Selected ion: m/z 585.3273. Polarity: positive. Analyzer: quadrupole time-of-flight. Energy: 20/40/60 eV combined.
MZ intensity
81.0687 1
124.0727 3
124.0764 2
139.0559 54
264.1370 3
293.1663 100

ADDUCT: [2M+H]+
NEUTRAL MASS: 292.1587
FORMULA: C16H21FN2O2
SMILES: COc1ccc(CN(C)C(=O)C2CC3CNCC32)cc1F
